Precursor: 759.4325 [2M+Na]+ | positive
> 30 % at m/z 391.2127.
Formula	C21H28N4O2
Precursor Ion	C42H56N8NaO4+
Instrument	Bruker timsTOF Pro 2
Collision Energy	stepped 20/40/60 eV
Ccs	269.7
